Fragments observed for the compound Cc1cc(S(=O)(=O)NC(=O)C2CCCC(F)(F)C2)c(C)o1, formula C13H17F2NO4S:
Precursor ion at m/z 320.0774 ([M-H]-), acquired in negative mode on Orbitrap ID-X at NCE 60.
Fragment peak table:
mz_values: [41.9981,61.9701,63.9619,79.9806,93.0340,95.0496,120.0449,122.0607,142.0668,174.0224,181.0322]
intensity_values: [100,3,4,18,15,9,10,2,10,5,4]
label: ["CNO-","NOS-","O2S-","H2NO2S-","C6H5O-","C6H7O-","C7H6NO-","C7H8NO-",null,"C6H8NO3S-",null]
